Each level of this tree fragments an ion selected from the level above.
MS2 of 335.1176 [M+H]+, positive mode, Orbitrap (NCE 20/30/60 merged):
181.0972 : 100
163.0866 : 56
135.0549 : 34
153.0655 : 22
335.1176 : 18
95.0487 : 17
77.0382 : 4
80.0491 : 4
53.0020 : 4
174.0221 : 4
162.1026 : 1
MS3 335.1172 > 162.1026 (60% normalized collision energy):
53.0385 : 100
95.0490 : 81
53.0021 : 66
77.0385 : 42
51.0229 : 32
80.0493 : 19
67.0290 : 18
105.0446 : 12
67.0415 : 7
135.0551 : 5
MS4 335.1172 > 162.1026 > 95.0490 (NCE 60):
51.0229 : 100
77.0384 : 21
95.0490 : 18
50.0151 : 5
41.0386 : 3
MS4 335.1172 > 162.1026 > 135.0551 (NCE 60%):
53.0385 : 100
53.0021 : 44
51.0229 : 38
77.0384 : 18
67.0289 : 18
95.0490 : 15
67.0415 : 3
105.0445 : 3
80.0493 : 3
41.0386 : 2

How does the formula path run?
C15H19N4O3S+ -(C6H7NO3S)-> C9H12N3+
formula: C15H18N4O3S
smiles: CCn1nc(C(=O)Nc2ccnc(S(C)(=O)=O)c2)cc1C1CC1
